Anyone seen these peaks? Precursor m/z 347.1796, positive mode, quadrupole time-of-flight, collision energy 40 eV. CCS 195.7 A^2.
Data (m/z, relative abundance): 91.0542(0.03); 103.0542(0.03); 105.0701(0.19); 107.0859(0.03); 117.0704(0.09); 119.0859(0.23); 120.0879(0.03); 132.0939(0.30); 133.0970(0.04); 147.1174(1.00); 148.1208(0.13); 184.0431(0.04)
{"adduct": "[M+H]+", "formula": "C19H26N2O2S", "name": "3-(1-{[(4-tert-butylphenyl)methyl]amino}ethyl)benzene-1-sulfonamide", "smiles": "CC(C)(C)c1ccc(CNC(C)c2cccc(S(N)(=O)=O)c2)cc1"}
